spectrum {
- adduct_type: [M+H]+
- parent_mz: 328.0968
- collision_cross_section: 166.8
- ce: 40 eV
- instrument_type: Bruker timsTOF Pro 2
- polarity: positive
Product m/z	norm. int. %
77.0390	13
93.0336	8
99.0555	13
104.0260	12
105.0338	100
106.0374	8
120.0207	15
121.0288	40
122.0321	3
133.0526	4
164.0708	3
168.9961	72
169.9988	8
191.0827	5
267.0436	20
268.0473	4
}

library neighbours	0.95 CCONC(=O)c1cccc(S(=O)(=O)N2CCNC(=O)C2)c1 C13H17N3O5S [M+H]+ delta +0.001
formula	C13H17N3O5S
smiles	CON(C)C(=O)c1cccc(S(=O)(=O)N2CCNC(=O)C2)c1
